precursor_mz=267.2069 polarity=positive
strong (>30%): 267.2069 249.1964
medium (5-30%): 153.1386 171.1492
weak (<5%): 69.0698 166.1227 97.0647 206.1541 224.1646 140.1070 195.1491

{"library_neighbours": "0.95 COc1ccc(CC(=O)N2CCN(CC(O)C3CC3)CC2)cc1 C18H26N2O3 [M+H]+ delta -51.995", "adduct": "[M+H]+", "neutral_mass": "266.1994", "candidate_formulas": "C15H26N2O2 (+0.7 ppm), C8H26N8S (-1.8 ppm), C12H27FN2O3 (-3.6 ppm), C10H27ClN6 (+3.9 ppm)", "formula": "C15H26N2O2", "rdbe": "4", "smiles": "O=C(C1CCCC1)N1CCN(CC(O)C2CC2)CC1", "instrument": "Orbitrap ID-X", "collision_energy": "NCE 20%"}
